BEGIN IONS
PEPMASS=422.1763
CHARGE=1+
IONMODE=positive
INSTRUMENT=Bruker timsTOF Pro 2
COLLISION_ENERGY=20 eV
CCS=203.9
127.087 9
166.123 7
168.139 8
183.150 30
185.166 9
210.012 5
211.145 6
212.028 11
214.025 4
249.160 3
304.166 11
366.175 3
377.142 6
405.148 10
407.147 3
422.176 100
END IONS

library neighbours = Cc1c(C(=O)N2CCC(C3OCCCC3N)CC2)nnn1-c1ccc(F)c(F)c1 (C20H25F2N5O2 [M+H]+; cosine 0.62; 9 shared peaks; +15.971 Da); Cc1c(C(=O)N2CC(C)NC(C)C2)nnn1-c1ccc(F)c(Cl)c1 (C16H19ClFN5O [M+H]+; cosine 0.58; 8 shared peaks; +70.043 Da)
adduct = [M+H]+
formula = C20H25ClFN5O2
smiles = Cc1c(C(=O)N2CCC(C3OCCCC3N)CC2)nnn1-c1ccc(F)c(Cl)c1
